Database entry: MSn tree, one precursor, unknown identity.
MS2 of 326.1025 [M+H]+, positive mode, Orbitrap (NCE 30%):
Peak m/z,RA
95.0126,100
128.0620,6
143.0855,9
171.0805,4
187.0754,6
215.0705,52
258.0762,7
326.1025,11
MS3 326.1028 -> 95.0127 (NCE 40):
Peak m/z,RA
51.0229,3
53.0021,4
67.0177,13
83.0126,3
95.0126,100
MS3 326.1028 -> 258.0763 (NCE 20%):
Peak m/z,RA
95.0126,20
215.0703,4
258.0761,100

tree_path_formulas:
C18H16NO5+ -(C13H13NO3)-> C5H3O2+
C18H16NO5+ -(C4H4O)-> C14H12NO4+
1. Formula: C18H15NO5
2. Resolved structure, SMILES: O=C(NCCc1ccc(OC(=O)c2ccco2)cc1)c1ccco1
